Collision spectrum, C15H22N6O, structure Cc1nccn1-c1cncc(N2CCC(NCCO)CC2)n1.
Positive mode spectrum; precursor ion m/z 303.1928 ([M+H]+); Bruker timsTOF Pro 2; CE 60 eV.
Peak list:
Abundant [30-100%]: 188.094 [C9H10N5+] / 120.057 [C6H6N3+] / 159.068 [C8H7N4+] / 132.056 [C7H6N3+] / 122.073 [C6H8N3+] / 121.077 / 81.046 [C4H5N2+] / 83.061 [C4H7N2+] / 147.069 [C7H7N4+] | Less abundant [5-30%]: 108.056 [C5H6N3+] / 107.061 / 95.061 [C5H7N2+]
Ion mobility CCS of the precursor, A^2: 180.9
